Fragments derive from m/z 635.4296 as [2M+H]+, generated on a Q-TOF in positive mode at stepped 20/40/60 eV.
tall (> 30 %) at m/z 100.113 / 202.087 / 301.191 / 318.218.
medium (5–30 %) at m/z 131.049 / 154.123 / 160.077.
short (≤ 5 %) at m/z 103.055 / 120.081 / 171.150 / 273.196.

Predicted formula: C18H27N3O2
Which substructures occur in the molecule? amide, primary amine, benzene ring, piperidine
Proposed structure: CC1CCCN(C(=O)CCNC(=O)C(C)(N)c2ccccc2)C1
